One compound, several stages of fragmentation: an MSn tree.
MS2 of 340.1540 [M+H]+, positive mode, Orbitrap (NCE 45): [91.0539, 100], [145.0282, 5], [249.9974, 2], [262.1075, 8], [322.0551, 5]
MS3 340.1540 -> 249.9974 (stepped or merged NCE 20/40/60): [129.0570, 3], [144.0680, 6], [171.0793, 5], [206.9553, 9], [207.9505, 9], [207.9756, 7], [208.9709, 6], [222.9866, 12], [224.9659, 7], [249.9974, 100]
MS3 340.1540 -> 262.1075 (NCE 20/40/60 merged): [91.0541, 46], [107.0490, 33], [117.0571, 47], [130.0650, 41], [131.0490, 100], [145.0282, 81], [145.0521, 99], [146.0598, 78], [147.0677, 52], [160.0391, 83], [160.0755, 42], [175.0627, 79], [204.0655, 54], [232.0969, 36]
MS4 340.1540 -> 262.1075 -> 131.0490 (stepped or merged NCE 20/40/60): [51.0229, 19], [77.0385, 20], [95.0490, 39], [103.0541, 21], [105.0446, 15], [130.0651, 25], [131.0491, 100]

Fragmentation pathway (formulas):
C20H22NO4+ -(C6H6)-> C14H16NO4+ -(C5H9NO3)-> C9H7O+
1. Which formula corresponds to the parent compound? C20H21NO4
2. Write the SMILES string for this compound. c1(CN2CCc3c(OCC(=O)OCC)cccc3C2=O)ccccc1
